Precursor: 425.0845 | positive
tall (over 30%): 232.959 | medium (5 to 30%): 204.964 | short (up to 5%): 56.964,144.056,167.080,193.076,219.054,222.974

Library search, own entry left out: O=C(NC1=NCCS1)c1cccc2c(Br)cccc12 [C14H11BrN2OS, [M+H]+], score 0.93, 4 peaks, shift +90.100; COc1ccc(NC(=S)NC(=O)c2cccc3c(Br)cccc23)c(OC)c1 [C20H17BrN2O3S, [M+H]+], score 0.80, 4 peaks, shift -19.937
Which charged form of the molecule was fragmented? [M+H]+
What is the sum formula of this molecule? C22H21BrN2O2
Annotation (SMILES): O=C(Nc1ccc(CN2CCOCC2)cc1)c1cccc2c(Br)cccc12
Instrument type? Orbitrap ID-X
Collision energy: 60% (normalized)
